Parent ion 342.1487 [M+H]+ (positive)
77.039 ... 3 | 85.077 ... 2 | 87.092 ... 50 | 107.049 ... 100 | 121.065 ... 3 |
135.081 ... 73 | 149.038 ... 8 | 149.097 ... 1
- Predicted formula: C15H23N3O4S
- Fragment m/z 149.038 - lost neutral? C11H15NO2
- Predicted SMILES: CCOc1ccc(CCC(=O)N2CCN(S(N)(=O)=O)CC2)cc1
- Title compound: 4-[3-(4-ethoxyphenyl)propanoyl]piperazine-1-sulfonamide
- Instrument: Bruker timsTOF Pro 2
- Which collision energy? 40 eV
- CCS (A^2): 181.4
